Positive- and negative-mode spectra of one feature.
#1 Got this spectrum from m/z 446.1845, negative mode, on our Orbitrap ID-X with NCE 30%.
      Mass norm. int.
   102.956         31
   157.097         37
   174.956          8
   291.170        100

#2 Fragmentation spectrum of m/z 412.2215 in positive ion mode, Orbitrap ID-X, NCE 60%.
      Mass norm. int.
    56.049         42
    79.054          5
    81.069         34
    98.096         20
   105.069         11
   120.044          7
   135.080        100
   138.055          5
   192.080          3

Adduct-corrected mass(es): 411.2151 from 446.1845 as [M+Cl]-; 411.2142 from 412.2215 as [M+H]+.
Formula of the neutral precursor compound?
C23H29N3O4
Peak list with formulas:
from the [M+H]+ precursor, 135.080 C9H11O+, 105.069 C8H9+, 98.096 C6H12N+, 81.069 C6H9+, 56.049 C3H6N+
Q: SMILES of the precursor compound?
COc1ccc(CCNC(=O)NC2CCCC(OC(=O)Nc3ccccc3)C2)cc1
